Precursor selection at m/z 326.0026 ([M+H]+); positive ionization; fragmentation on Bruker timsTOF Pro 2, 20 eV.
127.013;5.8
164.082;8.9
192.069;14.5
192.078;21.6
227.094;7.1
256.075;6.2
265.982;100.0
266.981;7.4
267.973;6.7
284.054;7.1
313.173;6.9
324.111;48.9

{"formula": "C11H13Cl2NO4S", "precursor_ion": "C11H14Cl2NO4S+", "groups": "ester; methoxy; sulfonamide; benzene ring; aryl chloride", "smiles": "Clc1c(Cl)cccc1S(=O)(=O)NC(C)(C)C(=O)OC"}
